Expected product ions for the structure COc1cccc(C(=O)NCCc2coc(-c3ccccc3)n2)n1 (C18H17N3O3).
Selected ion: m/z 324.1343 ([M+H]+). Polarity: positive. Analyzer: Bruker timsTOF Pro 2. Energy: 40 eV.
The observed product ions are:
172.076 | 0.79
160.077 | 0.04
144.081 | 0.33
136.039 | 0.17
117.070 | 0.14
108.045 | 0.62
105.034 | 0.05
104.050 | 1.00
103.054 | 0.05
93.021 | 0.06
91.054 | 0.06
69.033 | 0.34
Ion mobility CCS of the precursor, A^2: 175.8
